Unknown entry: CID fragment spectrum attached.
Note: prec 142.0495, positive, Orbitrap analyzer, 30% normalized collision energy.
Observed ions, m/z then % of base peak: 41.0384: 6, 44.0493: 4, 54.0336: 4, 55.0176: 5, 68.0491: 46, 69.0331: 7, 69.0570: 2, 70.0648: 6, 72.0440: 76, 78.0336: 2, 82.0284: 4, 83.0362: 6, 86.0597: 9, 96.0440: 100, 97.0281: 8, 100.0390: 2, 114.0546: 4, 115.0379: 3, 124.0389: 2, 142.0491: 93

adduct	[M+H]+
formula	C6H7NO3
smiles	O=C(O)CCc1cnco1
